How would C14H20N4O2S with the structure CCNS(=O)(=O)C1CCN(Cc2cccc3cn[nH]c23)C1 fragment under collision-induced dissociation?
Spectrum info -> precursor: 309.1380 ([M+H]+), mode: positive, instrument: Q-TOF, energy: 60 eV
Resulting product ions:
**TALL, >30%** 77.039; 131.061
**MEDIUM, 5-30%** 103.055; 104.051
**SHORT, <5%** 102.047; 105.048
